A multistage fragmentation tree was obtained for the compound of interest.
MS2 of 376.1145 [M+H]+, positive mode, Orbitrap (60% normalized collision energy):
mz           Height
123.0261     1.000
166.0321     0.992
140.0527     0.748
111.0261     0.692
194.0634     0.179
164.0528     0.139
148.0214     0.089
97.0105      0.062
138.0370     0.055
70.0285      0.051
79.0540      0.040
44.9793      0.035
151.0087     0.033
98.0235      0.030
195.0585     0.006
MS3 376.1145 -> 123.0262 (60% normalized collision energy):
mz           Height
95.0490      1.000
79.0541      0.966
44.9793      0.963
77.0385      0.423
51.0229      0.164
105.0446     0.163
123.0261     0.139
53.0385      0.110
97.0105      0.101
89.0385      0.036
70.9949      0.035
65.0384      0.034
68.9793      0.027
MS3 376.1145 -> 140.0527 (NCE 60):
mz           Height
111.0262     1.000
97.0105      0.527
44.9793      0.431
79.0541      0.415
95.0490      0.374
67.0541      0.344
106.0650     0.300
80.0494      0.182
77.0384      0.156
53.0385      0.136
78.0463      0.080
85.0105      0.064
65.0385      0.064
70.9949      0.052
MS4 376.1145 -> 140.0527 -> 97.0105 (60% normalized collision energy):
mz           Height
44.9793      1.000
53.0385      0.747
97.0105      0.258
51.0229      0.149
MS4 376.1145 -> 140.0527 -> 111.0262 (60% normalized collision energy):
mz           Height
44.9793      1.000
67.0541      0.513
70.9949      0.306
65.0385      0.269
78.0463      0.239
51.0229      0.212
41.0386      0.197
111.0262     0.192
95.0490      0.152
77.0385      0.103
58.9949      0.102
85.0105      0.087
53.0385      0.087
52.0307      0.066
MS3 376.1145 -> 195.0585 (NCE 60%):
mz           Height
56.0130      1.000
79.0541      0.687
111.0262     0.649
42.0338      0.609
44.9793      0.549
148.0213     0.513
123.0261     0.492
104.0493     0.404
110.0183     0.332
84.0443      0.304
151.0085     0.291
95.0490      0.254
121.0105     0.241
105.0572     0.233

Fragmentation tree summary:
C18H22N3O2S2+ -(C11H15N3O2S)-> C7H7S+
C18H22N3O2S2+ -(C11H12N2O2S)-> C7H10NS+ -(C2H5N)-> C5H5S+
C18H22N3O2S2+ -(C11H12N2O2S)-> C7H10NS+ -(CH3N)-> C6H7S+
C18H22N3O2S2+ -(C9H11NOS)-> C9H11N2OS+
- Formula: C18H21N3O2S2
- What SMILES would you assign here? N1(C(=O)NCCC(=O)N2CCc3sccc3C2)CCc2sccc2C1
